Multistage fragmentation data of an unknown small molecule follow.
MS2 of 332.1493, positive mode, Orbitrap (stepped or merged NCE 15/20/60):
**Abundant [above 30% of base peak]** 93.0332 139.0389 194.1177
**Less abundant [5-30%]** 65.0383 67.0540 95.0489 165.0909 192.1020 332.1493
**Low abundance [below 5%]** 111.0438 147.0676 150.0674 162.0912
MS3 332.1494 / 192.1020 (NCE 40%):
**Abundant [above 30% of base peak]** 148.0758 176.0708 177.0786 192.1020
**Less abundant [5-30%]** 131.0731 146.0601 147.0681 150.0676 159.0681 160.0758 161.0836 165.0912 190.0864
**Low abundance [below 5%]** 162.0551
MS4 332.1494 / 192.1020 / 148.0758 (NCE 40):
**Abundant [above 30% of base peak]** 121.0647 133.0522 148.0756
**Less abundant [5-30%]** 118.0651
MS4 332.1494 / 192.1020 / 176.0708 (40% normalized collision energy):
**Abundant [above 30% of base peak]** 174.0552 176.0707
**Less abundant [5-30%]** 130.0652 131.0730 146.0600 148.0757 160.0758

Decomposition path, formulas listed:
C18H22NO5+, minus C7H8O3 gives C11H14NO2+, minus C2H4O gives C9H10NO+
C18H22NO5+, minus C7H8O3 gives C11H14NO2+, minus CH4 gives C10H10NO2+
- Adduct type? [M+H]+
- What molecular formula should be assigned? C18H21NO5
- Please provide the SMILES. COc1cc2c(cc1OC)CN(C(C)c1ccc(C(=O)O)o1)CC2
